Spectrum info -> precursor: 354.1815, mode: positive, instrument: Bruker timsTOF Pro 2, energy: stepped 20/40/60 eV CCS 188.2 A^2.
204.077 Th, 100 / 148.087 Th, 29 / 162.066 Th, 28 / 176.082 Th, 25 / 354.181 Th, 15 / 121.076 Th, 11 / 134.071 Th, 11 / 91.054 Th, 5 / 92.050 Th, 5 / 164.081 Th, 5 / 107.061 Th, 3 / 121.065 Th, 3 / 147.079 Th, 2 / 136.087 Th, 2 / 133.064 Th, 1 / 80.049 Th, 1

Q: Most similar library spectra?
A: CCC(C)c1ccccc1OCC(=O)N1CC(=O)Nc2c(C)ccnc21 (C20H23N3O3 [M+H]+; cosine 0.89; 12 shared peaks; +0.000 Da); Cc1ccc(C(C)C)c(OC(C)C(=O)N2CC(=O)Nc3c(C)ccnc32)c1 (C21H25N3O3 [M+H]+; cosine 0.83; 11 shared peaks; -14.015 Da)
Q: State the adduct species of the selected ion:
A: [M+H]+
Q: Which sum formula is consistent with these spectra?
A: C20H23N3O3
Q: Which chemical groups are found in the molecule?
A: amide; lactam; benzene ring; pyridine
Q: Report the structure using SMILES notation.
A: Cc1ccnc2c1NC(=O)CN2C(=O)COc1ccccc1C(C)(C)C
